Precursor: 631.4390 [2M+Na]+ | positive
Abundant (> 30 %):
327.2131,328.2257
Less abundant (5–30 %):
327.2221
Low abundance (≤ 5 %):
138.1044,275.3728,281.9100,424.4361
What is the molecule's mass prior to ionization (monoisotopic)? 304.2263. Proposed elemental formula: C17H28N4O. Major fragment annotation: 138.1044 C7H12N3+. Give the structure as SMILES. CC(C)N(CC1CCC1)C(=O)NCc1cccnc1N(C)C. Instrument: Bruker timsTOF Pro 2. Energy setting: 40 eV. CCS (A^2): 245.7.
